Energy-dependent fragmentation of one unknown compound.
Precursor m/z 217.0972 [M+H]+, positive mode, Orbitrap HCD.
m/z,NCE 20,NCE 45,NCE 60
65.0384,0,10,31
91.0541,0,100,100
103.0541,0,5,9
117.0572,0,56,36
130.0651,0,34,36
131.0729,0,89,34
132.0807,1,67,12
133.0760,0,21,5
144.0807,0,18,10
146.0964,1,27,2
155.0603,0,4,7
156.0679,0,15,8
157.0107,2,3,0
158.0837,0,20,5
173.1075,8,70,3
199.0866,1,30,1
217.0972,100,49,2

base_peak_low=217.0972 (C12H13N2O2+); base_peak_high=91.0541 (C7H7+)
FORMULA	C12H12N2O2
SMILES	Cc1ccccc1-n1ncc(C(=O)O)c1C
